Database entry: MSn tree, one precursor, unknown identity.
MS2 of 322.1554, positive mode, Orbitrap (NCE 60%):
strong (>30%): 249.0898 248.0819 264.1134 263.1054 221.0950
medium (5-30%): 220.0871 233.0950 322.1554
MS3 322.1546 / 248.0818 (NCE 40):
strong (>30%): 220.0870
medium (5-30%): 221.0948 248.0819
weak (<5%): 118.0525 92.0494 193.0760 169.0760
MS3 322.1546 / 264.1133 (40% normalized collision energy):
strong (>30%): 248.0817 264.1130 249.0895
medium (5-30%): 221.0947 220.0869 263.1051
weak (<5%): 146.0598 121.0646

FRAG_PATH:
C19H20N3O2+, minus C4H10O gives C15H10N3O+
C19H20N3O2+, minus C3H6O gives C16H14N3O+
Adduct: [M+H]+
Formula: C19H19N3O2
Smiles: n1c2ccccc2n2cc(-c3ccc(OC)cc3)n(CCCO)c12
